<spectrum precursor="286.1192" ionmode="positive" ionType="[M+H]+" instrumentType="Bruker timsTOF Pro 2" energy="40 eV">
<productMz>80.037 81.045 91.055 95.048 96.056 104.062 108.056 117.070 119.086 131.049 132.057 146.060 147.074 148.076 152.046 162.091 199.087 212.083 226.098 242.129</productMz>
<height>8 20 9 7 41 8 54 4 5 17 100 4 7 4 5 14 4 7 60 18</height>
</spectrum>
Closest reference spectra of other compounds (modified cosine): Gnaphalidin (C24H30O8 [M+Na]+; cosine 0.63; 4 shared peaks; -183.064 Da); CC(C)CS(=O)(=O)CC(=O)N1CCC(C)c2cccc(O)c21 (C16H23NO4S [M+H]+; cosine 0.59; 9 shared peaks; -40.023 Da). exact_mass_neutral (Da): 285.1113. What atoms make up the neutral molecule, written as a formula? C15H15N3O3. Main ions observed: 226.098 C13H12N3O+, 132.057 C7H6N3+, 108.056 C5H6N3+. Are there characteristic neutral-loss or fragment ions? 91.055 = benzyl/tropylium. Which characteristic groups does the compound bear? carboxylic acid, methoxy, benzene ring, pyrimidine. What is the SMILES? COc1cccc2c1CCN(c1ncncc1C(=O)O)C2.
